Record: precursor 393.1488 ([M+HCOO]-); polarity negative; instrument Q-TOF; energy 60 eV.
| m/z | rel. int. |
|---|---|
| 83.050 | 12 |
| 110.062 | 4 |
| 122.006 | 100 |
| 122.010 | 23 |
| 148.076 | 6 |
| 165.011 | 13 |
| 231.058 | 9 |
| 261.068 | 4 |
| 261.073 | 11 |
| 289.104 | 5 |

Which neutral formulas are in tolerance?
C18H24N2O3S (-0.5 ppm), C16H26FO5P (+1.2 ppm), C16H21FN6S (-7.6 ppm), C19H22F2N2S (+9.8 ppm); 66 CHNOPSFCl formulas within 10 ppm
Which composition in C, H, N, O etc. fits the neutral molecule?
C18H24N2O3S
Main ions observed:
289.104 C15H17N2O2S-, 165.011 C7H5N2OS-, 148.076 C9H10NO-, 122.006 C6H4NS-, 83.050 C5H7O-
Resolved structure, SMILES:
O=C(NC(C1CCOCC1)C1(CO)CCC1)c1cc2sccc2[nH]1
